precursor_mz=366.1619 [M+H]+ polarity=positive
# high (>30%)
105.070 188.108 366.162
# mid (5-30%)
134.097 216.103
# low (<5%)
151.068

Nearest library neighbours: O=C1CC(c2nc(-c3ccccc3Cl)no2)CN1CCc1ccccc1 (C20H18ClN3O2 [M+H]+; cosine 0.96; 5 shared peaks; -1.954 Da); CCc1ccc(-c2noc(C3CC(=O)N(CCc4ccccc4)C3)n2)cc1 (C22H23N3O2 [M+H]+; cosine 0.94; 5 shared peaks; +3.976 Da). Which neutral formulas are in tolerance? C14H25F5NO2P (+0.9 ppm), C21H20FN3O2 (+1.8 ppm), C10H23ClF3N7O2 (-2.1 ppm), C14H28N3O4PS (+2.2 ppm), C14H27ClF3NO4 (-9.4 ppm); 73 CHNOPSFCl formulas within 10 ppm. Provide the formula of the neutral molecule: C21H20FN3O2. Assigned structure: Cc1cc(-c2noc(C3CC(=O)N(CCc4ccccc4)C3)n2)ccc1F. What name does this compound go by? 4-[3-(4-fluoro-3-methylphenyl)-1,2,4-oxadiazol-5-yl]-1-(2-phenylethyl)pyrrolidin-2-one. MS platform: Bruker timsTOF Pro 2. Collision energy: 20 eV. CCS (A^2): 187.9.
